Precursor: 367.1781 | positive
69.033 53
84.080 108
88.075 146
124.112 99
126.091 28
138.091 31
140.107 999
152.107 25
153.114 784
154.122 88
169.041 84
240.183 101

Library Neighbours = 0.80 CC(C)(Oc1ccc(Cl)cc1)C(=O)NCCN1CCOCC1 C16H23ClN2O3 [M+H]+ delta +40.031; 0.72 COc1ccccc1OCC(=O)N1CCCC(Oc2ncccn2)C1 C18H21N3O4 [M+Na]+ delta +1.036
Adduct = [M+H]+
Neutral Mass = 366.1710
Formula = C19H27ClN2O3
Smiles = CC(C)(Oc1ccc(Cl)cc1)C(=O)NCC1(N2CCOCC2)CCC1
Instrument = Orbitrap ID-X
Collision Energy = NCE 45
